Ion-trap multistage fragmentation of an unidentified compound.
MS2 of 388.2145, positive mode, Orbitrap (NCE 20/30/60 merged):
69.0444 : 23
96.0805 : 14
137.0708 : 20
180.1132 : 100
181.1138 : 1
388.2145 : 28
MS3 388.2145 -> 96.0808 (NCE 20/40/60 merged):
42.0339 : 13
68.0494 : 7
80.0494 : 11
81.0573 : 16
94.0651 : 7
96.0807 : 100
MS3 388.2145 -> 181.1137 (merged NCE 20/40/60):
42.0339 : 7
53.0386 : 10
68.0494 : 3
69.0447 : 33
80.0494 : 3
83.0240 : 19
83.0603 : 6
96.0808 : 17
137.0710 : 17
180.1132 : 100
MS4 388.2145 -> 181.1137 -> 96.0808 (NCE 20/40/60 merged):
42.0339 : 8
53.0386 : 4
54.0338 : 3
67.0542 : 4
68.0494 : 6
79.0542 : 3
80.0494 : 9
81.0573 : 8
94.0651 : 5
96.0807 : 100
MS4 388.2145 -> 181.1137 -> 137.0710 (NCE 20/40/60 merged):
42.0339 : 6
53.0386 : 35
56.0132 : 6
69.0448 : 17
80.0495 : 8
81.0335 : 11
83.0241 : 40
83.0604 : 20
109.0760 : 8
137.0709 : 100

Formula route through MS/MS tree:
C20H27FN5O2+ -(C14H17FN4O2)-> C6H10N+
C20H27FN5O2+ -(C10H13N3O2)-> C10H14FN2+ -(C4H4FN)-> C6H10N+
- How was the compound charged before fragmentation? [M+H]+
- What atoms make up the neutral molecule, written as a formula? C20H26FN5O2
- Enter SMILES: Cc1noc(C2CCN(CC(=O)N3CCN(c4ccccc4F)CC3)CC2)n1
